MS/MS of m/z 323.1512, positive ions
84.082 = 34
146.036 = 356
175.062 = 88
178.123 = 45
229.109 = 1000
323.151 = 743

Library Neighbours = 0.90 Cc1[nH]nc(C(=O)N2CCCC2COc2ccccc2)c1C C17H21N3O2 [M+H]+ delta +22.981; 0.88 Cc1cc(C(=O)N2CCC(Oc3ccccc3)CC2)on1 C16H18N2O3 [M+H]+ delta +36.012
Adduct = [M+H]+
Formula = C18H18N4O2
Smiles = O=C(c1cccc2nn[nH]c12)N1CCCC1COc1ccccc1
Instrument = Bruker timsTOF Pro 2
Collision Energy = 20 eV
Ccs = 176.1
